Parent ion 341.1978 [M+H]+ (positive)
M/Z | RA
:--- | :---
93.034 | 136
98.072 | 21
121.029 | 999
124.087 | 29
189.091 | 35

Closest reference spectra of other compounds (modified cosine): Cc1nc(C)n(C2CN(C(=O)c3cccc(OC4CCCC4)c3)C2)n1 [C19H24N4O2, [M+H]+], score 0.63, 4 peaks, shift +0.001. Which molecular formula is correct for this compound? C19H24N4O2. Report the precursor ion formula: C19H25N4O2+. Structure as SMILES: CC(C)=CCOc1cccc(C(=O)N2CC(n3nc(C)nc3C)C2)c1. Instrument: Bruker timsTOF Pro 2. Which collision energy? 40 eV. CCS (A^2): 199.1.
